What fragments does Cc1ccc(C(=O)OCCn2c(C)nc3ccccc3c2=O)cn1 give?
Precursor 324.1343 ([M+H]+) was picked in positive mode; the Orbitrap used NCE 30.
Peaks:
mz=94.065 int=0.15
mz=120.044 int=0.07
mz=120.081 int=0.04
mz=164.071 int=0.78
mz=180.066 int=0.05
mz=187.087 int=1.00
mz=237.103 int=0.02
mz=280.145 int=0.04
